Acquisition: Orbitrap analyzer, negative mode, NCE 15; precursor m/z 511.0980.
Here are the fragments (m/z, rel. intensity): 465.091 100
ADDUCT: [M+HCOO]-
FORMULA: C23H23BrN4O2
PRECURSOR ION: C24H24BrN4O4-
SMILES: Cc1cc(Br)ccc1NC(=O)C1CCN(C(=O)c2cccn2-c2cccnc2)CC1
NAME: N-(4-BROMO-2-METHYLPHENYL)-1-[1-(PYRIDIN-3-YL)-1H-PYRROLE-2-CARBONYL]PIPERIDINE-4-CARBOXAMIDE
